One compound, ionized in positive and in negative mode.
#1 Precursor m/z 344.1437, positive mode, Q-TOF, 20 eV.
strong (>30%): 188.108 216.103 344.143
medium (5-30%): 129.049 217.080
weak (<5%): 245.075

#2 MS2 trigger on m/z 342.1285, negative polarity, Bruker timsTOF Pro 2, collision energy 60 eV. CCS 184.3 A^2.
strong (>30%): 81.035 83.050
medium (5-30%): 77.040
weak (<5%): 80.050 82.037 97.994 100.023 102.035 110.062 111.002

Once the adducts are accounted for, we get 343.1364 from 344.1437 as [M+H]+, 343.1358 from 342.1285 as [M-H]-.
Formula	C18H21N3O2S
Fragments	from the [M+H]+ precursor, 245.075 C13H13N2OS+; 217.080 C12H13N2S+; 216.103 C13H14NO2+; 188.108 C12H14NO+; 129.049 C5H9N2S+
Smiles	c1ccccc1C(C(=O)Nc1scnc1CC)N1CCCCC1=O
